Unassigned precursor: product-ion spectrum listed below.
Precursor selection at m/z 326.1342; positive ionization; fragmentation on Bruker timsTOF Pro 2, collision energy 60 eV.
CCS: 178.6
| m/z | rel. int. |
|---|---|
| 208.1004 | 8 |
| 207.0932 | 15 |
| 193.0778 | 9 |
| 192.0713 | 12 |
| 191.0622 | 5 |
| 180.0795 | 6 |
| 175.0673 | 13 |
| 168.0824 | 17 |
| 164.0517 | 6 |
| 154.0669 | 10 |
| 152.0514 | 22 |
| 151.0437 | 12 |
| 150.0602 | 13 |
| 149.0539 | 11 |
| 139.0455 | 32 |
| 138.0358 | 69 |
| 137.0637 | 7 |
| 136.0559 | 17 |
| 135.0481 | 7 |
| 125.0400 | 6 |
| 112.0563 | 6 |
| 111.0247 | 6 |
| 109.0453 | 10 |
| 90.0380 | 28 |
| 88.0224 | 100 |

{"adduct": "[M+H]+", "formula": "C15H20FN3O2S", "smiles": "COc1cc(F)ccc1N1CCN(C(=O)C2CSCN2)CC1", "name": "1-(4-fluoro-2-methoxyphenyl)-4-(1,3-thiazolidine-4-carbonyl)piperazine"}
